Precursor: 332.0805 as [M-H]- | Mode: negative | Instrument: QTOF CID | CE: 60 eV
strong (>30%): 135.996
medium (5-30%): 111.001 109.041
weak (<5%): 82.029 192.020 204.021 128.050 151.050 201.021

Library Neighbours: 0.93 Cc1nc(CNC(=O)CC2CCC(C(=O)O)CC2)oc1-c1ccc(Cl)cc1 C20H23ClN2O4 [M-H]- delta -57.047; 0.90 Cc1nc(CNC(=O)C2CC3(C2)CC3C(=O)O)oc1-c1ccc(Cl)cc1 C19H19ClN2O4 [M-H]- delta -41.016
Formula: C16H16ClN3O3
Fragments: 111.001 C6H4Cl-; 109.041 C5H5N2O-; 82.029 C4H4NO-
Smiles: Cc1nc(CNC(=O)C2CCC(=O)N2)oc1-c1ccc(Cl)cc1
